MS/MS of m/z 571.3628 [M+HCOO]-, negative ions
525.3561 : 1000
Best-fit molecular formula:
C33H50O5
Formula, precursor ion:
C34H51O7-
Which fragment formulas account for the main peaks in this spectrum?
525.3561 C33H49O5-
Assign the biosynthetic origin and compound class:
Terpenoids > Triterpenoids > Lanostane, Tirucallane and Euphane triterpenoids
Proposed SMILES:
C=C(CCC(C(=O)O)C1C(O)CC2(C)C3=CCC4C(C)(CCC(OC(C)=O)C4(C)C)C3=CCC12C)C(C)C
Exam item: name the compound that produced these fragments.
dehydropachymic acid
Which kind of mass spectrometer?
Orbitrap ID-X
Energy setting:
NCE 20%
